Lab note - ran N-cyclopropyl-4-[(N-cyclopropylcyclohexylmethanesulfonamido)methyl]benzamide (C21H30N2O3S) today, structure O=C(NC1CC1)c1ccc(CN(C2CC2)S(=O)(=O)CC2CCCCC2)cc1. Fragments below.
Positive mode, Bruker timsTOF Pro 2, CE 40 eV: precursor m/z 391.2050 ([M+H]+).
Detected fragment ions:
172.0762 ... 100 C11H10NO+, 145.0884 ... 8 C10H11N+, 144.0812 ... 16 C10H10N+, 144.0448 ... 33 C9H6NO+, 143.0734 ... 6 C10H9N+, 127.0549 ... 5 C10H7+, 116.0500 ... 59 C8H6N+
CCS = 208.9
